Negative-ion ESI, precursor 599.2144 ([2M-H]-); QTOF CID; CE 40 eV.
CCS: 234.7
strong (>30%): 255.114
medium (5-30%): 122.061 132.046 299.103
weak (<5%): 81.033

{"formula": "C16H16N2O4", "smiles": "Cc1nc(C2CC2)oc1C(=O)Nc1cccc(CC(=O)O)c1"}
